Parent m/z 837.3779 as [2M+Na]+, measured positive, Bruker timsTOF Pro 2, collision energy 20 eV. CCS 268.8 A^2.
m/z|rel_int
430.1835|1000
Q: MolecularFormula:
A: C20H24F3N5O
